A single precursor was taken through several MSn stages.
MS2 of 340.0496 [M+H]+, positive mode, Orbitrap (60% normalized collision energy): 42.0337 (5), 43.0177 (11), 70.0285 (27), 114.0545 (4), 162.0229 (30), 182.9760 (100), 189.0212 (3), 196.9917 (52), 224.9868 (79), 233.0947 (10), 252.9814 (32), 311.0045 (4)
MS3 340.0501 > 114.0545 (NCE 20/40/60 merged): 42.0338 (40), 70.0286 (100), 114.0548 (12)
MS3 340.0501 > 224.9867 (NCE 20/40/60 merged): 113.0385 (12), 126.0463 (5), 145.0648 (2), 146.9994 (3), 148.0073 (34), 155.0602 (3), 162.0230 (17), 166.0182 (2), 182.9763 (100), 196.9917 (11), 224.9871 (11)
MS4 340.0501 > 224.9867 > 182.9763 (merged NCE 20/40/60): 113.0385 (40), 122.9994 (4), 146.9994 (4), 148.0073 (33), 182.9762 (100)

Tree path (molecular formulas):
C16H16Cl2NO3+ -(C11H8Cl2O)-> C5H8NO2+
C16H16Cl2NO3+ -(C5H9NO2)-> C11H7Cl2O+ -(C2H2O)-> C9H5Cl2+
FORMULA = C16H15Cl2NO3
SMILES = Cc1oc(-c2ccc(Cl)cc2Cl)cc1C(=O)N1CCOCC1
NAME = (5-(2,4-dichlorophenyl)-2-methylfuran-3-yl)(morpholino)methanone
